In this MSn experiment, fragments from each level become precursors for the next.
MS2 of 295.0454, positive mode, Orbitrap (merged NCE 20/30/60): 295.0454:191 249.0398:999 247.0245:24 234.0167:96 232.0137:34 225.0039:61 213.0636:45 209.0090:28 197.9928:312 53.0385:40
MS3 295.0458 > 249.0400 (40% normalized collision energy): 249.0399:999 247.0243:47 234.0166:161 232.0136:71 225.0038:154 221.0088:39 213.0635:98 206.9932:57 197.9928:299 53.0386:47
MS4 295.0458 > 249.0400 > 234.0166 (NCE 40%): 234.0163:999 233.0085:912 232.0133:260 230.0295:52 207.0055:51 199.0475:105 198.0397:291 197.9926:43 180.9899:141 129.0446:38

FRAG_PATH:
C11H11ClF3N2O2+ -(CH2O2)-> C10H9ClF3N2+ -(CH3)-> C9H6ClF3N2+
Q: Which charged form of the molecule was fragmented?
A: [M+H]+
Q: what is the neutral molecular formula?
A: C11H10ClF3N2O2
Q: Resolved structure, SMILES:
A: O=C(O)C1CCCN1c1ncc(C(F)(F)F)cc1Cl
